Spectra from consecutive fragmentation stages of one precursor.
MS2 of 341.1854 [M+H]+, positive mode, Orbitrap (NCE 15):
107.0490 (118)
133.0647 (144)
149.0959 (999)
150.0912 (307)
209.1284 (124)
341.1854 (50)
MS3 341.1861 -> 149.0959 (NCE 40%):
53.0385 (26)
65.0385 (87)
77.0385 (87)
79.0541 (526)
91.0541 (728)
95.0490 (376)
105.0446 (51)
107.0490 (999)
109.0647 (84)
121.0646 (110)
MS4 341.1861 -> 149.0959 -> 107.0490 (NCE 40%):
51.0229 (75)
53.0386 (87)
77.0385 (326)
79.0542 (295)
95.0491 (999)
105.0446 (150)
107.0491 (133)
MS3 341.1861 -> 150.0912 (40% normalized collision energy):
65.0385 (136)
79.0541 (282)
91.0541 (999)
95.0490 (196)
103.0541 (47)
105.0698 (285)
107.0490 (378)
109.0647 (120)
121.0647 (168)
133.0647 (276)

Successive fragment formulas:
C20H25N2O3+ -(C10H12N2O2)-> C10H13O+ -(C3H6)-> C7H7O+
C20H25N2O3+ -(C11H13NO2)-> C9H12NO+
- Molecular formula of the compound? C20H24N2O3
- Structure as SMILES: CC(C)Oc1ccccc1CNC(=O)NC1c2ccccc2CC1O
